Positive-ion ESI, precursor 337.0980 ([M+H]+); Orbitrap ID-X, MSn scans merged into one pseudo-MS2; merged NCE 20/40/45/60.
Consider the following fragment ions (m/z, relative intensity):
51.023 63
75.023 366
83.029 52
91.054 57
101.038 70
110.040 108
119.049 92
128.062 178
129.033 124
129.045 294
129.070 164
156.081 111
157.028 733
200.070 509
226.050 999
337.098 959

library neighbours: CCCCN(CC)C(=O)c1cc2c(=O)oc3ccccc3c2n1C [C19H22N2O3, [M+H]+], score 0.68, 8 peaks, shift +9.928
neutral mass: 336.0910
formula: C19H13FN2O3
fragments: 226.050 C13H8NO3+; 200.070 C12H10NO2+; 156.081 C11H10N+; 110.040 C6H5FN+; 75.023 C6H3+
name: N-(2-FLUOROPHENYL)-1-METHYL-4-OXO-1H,4H-CHROMENO[4,3-B]PYRROLE-2-CARBOXAMIDE
smiles: Cn1c(C(=O)Nc2ccccc2F)cc2c(=O)oc3ccccc3c21
